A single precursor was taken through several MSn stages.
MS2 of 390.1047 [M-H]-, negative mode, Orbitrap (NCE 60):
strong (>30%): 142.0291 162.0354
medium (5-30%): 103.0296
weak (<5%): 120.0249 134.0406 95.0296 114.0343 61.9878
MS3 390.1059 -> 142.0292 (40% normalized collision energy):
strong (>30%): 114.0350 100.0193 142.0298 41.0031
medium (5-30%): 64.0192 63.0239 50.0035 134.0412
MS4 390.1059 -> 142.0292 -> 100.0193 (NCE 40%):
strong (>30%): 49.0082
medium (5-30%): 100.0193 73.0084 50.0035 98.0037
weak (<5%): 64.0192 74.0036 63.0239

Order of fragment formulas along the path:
C22H14F2N3O2- -(C13H10F2N2O)-> C9H4NO- -(C2H2O)-> C7H2N-
{"formula": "C22H15F2N3O2", "smiles": "O=C(NC(c1cccc(F)c1)c1ccccn1)c1cc(=O)[nH]c2ccc(F)cc12"}
